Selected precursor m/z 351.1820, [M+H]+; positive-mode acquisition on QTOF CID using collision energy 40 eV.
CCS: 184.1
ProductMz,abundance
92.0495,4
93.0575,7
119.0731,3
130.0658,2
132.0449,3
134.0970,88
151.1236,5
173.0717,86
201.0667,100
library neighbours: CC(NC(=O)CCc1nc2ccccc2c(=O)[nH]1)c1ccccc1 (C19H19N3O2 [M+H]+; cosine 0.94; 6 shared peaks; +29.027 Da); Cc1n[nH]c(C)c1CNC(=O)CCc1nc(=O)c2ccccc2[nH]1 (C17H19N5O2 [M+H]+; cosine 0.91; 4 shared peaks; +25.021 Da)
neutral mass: 350.1743
formula: C20H22N4O2
groups: amide; benzene ring; pyridine; pyrimidine
smiles: n1c(CCC(=O)NC(CCC)c2ccccn2)[nH]c(=O)c2ccccc12
